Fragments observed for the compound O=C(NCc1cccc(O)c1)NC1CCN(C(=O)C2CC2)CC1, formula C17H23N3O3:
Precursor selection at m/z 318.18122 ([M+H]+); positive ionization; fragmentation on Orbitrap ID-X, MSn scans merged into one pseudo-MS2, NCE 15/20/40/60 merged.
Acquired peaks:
mzs = [169.13372, 107.04904, 152.10698, 84.08063, 69.03338, 195.11295, 127.08651, 124.07575, 67.05412, 318.18160, 55.05418, 95.04905, 110.05998, 41.03860, 101.10729, 51.02292]
intensities = [1.00, 0.64, 0.61, 0.49, 0.49, 0.42, 0.34, 0.29, 0.15, 0.14, 0.12, 0.12, 0.11, 0.09, 0.09, 0.08]
ion = ["C9H17N2O+", "C7H7O+", "C9H14NO+", "C5H10N+", "C4H5O+", "C10H15N2O2+", "C6H11N2O+", "C7H10NO+", "C5H7+", "C17H24N3O3+", "C4H7+", "C6H7O+", "C6H8NO+", "C3H5+", "C5H13N2+", "C4H3+"]
